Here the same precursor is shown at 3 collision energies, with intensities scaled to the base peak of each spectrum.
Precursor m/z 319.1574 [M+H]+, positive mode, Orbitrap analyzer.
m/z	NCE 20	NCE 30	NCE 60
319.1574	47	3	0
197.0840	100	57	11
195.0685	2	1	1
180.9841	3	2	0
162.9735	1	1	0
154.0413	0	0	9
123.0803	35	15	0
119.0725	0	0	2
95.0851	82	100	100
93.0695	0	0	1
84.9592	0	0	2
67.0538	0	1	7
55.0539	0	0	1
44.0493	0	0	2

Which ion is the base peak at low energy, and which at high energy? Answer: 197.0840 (C10H14ClN2+) and 95.0851 (C7H11+), respectively.
1. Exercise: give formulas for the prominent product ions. 197.0840 C10H14ClN2+; 123.0803 C8H11O+; 95.0851 C7H11+
2. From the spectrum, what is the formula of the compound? C18H23ClN2O
3. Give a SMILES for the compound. O=C(C1CC2CCC1C2)N1CCN(c2cccc(Cl)c2)CC1
4. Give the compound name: 1-(bicyclo[2.2.1]hept-2-ylcarbonyl)-4-(3-chlorophenyl)piperazine
